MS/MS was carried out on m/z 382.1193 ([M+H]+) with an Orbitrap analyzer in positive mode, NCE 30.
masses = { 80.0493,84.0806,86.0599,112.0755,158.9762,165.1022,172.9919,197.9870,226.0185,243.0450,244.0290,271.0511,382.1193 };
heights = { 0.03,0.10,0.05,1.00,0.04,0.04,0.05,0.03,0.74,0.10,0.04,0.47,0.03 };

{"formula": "C17H21Cl2N5O", "groups": "amide; secondary amine; benzene ring; piperidine; aryl chloride", "smiles": "Clc1ccc(Cl)c(CCn2cc(CNC(=O)C3CCNCC3)nn2)c1"}
